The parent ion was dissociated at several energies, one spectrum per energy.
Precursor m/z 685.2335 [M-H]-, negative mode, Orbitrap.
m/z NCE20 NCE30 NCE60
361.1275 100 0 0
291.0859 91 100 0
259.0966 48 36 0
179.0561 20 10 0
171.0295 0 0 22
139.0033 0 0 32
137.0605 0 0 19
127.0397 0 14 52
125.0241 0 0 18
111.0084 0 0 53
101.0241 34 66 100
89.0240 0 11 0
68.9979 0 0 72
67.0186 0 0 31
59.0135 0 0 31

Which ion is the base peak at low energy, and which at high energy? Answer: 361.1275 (C19H21O7-) and 101.0241 (C4H5O3-), respectively.
{"fragments": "361.1275 C19H21O7-, 291.0859 C15H15O6-, 259.0966 C15H15O4-, 179.0561 C6H11O6-, 171.0295 C7H7O5-, 139.0033 C6H3O4-, 137.0605 C8H9O2-, 127.0397 C6H7O3-", "formula": "C31H42O17", "class": "Prenol lipids / Terpene glycosides", "name": "Excelside b", "smiles": "CC=C1C(OC2OC(COC3OC(CO)C(O)C(O)C3O)C(O)C(O)C2O)OC=C(C(=O)OC)C1CC(=O)OCCc1ccc(O)cc1"}
